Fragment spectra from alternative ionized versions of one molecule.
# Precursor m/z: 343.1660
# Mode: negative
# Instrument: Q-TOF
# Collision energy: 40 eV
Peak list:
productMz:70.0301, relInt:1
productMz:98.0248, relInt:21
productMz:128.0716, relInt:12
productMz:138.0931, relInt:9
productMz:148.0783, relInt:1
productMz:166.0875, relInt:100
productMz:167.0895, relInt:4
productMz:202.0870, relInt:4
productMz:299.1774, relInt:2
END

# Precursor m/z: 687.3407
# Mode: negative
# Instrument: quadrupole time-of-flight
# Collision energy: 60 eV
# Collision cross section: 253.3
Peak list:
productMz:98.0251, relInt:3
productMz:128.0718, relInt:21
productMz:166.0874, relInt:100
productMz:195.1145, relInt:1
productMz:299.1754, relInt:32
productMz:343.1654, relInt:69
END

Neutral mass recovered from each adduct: 344.1733 from 343.1660 as [M-H]-; 344.1740 from 687.3407 as [2M-H]-.
1. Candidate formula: C19H24N2O4
2. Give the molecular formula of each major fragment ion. from the [M-H]- precursor, 202.0870 C12H12NO2-; 166.0875 C9H12NO2-; 138.0931 C8H12NO-; 128.0716 C6H10NO2-; 98.0248 C4H4NO2-
3. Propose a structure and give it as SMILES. CC(c1ccccc1)N1CC(C(=O)N2CCCC(C(=O)O)C2)CC1=O
